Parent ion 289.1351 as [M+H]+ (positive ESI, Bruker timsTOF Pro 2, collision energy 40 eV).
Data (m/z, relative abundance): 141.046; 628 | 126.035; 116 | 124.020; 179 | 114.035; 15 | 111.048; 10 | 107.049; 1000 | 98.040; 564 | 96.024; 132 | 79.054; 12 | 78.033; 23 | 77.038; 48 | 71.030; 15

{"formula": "C16H17FN2O2", "smiles": "CC(CCc1ccc(O)cc1)NC(=O)c1cncc(F)c1"}
